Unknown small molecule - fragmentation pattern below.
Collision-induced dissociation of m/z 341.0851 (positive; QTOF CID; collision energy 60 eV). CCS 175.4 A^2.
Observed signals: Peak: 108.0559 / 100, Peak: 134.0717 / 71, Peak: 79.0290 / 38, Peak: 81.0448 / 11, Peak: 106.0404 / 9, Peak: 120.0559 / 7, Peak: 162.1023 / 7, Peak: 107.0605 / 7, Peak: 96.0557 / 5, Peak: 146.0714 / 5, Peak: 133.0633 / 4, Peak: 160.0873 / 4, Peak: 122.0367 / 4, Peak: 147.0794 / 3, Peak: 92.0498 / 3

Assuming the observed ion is [M+H]+, M is 341.0851 - 1.0073 = 340.0778 Da.
106 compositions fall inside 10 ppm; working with C12H16N6O2S2 (+0.6 ppm; RDBE 8).
Main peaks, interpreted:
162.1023 C9H12N3+, loss of C3H5N3O2S2
134.0717 C7H8N3+, loss of C5H9N3O2S2
120.0559 C6H6N3+, loss of C6H11N3O2S2
108.0559 C5H6N3+, loss of C7H11N3O2S2
106.0404 C5H4N3+, loss of C7H13N3O2S2
81.0448 C4H5N2+, loss of C8H12N4O2S2
79.0290 C4H3N2+, loss of C8H14N4O2S2
Portions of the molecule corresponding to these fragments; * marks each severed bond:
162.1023 *C1CCN(c2ncccn2)CC1
81.0448 *c1ncccn1
79.0290 *c1ncccn1
The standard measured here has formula C12H16N6O2S2 and structure NS(=O)(=O)c1cnc(NC2CCN(c3ncccn3)CC2)s1.
